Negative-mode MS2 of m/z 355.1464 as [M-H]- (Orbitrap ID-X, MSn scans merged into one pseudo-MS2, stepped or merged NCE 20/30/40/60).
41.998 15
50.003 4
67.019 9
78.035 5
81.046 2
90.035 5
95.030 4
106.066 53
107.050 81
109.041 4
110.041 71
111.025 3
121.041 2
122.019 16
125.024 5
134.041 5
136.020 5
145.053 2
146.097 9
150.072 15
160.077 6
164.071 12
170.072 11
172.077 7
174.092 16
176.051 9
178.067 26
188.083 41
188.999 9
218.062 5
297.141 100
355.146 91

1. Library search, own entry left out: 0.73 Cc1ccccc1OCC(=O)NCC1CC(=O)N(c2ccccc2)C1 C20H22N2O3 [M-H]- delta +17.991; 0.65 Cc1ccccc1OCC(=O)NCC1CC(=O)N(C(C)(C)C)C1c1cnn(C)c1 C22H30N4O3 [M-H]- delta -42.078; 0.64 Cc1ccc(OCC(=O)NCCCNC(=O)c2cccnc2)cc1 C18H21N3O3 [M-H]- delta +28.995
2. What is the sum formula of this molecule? C20H21FN2O3
3. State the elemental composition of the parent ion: C20H20FN2O3-
4. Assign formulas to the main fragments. 297.141 C18H18FN2O-; 178.067 C10H9FNO-; 174.092 C11H12NO-; 150.072 C9H9FN-; 110.041 C6H5FN-; 107.050 C7H7O-; 106.066 C7H8N-; 41.998 CNO-
5. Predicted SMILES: Cc1ccc(OCC(=O)NCC2CC(=O)N(c3ccc(F)cc3)C2)cc1
